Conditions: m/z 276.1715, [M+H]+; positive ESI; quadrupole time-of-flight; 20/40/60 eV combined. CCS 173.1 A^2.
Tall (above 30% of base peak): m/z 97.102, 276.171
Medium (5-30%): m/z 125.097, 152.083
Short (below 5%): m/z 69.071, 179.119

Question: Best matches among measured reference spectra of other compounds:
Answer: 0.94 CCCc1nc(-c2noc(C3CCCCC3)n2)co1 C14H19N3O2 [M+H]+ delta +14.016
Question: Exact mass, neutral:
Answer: 275.1634
Question: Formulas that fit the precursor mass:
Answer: C12H22FN3O3 (-1.1 ppm), C13H26NO3P (-2.9 ppm), C15H21N3O2 (+3.1 ppm), C10H21F4N3O (+7.8 ppm); 9 CHNOPSFCl formulas within 10 ppm
Question: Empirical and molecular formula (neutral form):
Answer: C15H21N3O2
Question: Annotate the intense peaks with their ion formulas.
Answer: 152.083 C7H10N3O+, 97.102 C7H13+
Question: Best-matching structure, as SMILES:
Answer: CCCc1nc(-c2noc(C3CCCC3(C)C)n2)co1
